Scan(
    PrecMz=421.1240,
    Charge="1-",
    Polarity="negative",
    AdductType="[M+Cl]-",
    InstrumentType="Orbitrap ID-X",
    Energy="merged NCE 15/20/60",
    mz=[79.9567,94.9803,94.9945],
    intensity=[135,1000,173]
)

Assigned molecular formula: C23H19FN4O. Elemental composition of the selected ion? C23H19ClFN4O-. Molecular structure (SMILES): O=C(Cc1cccnc1)NCc1cn(-c2ccccc2)nc1-c1ccc(F)cc1.
